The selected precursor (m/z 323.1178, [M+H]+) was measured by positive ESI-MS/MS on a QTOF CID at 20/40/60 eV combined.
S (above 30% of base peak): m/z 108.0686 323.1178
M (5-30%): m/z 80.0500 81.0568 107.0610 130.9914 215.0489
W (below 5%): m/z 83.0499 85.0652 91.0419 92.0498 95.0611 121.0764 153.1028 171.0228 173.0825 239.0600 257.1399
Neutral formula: C14H18N4O3S. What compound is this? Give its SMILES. c1nn(C2CCOCC2)cc1S(=O)(=O)Nc1cccc(C)n1.
